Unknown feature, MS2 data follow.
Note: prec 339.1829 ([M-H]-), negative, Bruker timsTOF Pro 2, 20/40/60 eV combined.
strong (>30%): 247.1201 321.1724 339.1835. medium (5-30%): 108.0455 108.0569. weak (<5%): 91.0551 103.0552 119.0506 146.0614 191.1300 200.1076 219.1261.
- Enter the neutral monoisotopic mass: 340.1899
- Formula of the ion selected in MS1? C19H23N4O2-
- Top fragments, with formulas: 321.1724 C19H21N4O-; 247.1201 C12H15N4O2-; 108.0569 C5H6N3-
- Formula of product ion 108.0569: C5H6N3-
- What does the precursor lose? H2O (water) to 321.1724; C7H8 (toluene) to 247.1201
- Elemental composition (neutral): C19H24N4O2
- Double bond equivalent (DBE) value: 10
- What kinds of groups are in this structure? amide, alcohol, aniline nitrogen, benzene ring, piperidine
- Give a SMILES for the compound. C1CCC(NC(=O)C(O)Cc2ccccc2)CN1c1ccc(C)nn1
